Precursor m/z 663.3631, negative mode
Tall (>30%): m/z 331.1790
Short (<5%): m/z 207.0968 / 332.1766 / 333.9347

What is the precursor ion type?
[2M-H]-
What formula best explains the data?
C17H24N4O3
Determine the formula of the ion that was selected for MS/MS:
C34H47N8O6-
Assigned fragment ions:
331.1790 C17H23N4O3-
Instrument:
Bruker timsTOF Pro 2
CE:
40 eV
Collision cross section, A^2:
272.8
